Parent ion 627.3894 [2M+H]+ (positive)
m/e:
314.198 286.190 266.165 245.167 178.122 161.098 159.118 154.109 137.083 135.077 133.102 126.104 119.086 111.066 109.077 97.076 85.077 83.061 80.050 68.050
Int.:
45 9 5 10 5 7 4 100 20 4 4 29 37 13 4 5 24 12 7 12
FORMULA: C17H23N5O
SMILES: Cc1ccc(CCC(=O)NC2CNCC2n2ccnn2)c(C)c1
NAME: 3-(2,4-dimethylphenyl)-N-[(3R,4S)-4-(1H-1,2,3-triazol-1-yl)pyrrolidin-3-yl]propanamide
INSTRUMENT: Bruker timsTOF Pro 2
COLLISION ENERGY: 60 eV
CCS: 238.8
